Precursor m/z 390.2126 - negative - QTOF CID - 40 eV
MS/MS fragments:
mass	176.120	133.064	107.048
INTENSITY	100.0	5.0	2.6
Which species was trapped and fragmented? [M+HCOO]-. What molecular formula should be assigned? C18H27N5O2. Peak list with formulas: 176.120 C10H14N3-. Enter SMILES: O=C(NCCCN1CCCC1=O)Nc1ccc(N2CCCCC2)nc1.
